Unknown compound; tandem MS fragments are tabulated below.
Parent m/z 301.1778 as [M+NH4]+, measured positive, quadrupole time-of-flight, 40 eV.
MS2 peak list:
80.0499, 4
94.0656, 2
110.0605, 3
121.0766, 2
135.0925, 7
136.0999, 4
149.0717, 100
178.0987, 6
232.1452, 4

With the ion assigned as [M+NH4]+, the free molecule has mass 301.1778 - 18.0338 = 283.1440.
Candidate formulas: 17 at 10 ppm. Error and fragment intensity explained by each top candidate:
C12H18FN5O2 -1.7 ppm, 100%
C15H17N5O +2.3 ppm, 100%
C13H22N3O2P -3.5 ppm, 97%
C9H19F2N5O3 -5.7 ppm, 90%
C12H21N5OS -9.6 ppm, 100%
Tie-break: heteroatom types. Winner C15H17N5O (+2.3 ppm, RDBE 10); runner-up C12H18FN5O2 needs more element kinds.
Interpretation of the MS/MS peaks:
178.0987 C9H12N3O+, loss of C6H9N3
149.0717 C8H9N2O+, loss of C7H12N4
136.0999 C8H12N2+, loss of C7H9N4O
135.0925 C8H11N2+, loss of C7H10N4O
80.0499 C5H6N+, loss of C10H15N5O
The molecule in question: 3-({[(2R,3S)-2-(1-methyl-1H-imidazol-2-yl)oxolan-3-yl]methyl}amino)pyridine-4-carbonitrile (C15H17N5O), SMILES Cn1ccnc1C1OCCC1CNc1cnccc1C#N.
